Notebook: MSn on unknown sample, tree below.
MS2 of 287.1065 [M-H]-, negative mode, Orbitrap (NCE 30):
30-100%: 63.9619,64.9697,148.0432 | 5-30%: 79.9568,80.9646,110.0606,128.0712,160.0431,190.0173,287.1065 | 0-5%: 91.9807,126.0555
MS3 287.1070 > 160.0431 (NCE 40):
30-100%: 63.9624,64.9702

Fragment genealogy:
C12H19N2O4S- -(C6H9NO2)-> C6H10NO2S-
formula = C12H20N2O4S
smiles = C=CCN(CC=C)S(=O)(=O)N1CCC(C(=O)O)CC1
